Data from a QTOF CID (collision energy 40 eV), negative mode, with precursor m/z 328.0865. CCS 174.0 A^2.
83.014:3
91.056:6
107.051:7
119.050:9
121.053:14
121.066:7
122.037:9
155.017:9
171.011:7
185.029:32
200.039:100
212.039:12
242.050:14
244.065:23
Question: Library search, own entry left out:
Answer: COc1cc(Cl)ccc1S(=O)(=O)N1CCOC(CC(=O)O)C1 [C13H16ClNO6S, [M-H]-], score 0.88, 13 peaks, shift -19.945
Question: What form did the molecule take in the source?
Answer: [M-H]-
Question: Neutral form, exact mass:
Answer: 329.0933
Question: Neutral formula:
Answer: C14H19NO6S
Question: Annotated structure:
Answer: COc1ccc(C)cc1S(=O)(=O)N1CCOC(CC(=O)O)C1
